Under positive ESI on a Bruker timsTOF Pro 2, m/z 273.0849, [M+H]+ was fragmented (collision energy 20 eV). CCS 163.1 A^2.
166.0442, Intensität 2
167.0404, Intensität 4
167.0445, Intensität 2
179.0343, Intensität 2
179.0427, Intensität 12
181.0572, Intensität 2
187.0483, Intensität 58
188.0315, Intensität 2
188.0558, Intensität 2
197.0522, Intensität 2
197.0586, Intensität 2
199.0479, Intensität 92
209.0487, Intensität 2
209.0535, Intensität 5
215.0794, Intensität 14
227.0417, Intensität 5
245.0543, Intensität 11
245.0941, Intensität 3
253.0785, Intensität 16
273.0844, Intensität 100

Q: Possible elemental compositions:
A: C12H11F3N2O2 (+1.3 ppm), C17H14ClF (+3.0 ppm), C8H13N6O3P (-3.9 ppm); 32 CHNOPSFCl formulas within 10 ppm
Q: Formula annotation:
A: C12H11F3N2O2
Q: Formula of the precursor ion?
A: C12H12F3N2O2+
Q: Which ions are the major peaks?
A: 253.0785 C12H11F2N2O2+, 199.0479 C9H6F3N2+, 187.0483 C8H6F3N2+
Q: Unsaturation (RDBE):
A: 7
Q: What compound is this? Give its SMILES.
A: O=C(COCC)Nc1ccc(C#N)c(C(F)(F)F)c1
